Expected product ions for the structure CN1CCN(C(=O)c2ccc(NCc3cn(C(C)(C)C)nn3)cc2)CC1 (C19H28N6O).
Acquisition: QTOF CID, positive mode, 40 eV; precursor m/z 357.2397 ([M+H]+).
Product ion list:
118.0659 <10>, 120.0453 <26>, 130.0306 <10>, 145.0770 <39>, 173.0718 <65>, 201.0781 <100>, 257.1405 <98>
